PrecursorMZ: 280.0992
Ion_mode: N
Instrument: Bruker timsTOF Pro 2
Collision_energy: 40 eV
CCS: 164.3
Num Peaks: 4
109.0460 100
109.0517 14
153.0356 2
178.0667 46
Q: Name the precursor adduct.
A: [M-H]-
Q: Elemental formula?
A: C14H16FNO4
Q: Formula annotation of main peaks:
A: 109.0460 C7H6F-
Q: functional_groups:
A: carboxylic acid; amide; benzene ring; morpholine; aryl fluoride
Q: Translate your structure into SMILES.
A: Cc1cc(C(=O)N2CCOCC2CC(=O)O)ccc1F
